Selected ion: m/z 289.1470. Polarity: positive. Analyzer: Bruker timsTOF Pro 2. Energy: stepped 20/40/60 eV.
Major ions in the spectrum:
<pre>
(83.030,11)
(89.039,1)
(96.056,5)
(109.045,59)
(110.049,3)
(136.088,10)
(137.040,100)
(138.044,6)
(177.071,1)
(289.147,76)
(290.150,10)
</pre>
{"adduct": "[M+H]+", "formula": "C15H17FN4O", "smiles": "Cc1cc(F)ccc1C(=O)NCc1nnc(C)n1C1CC1"}
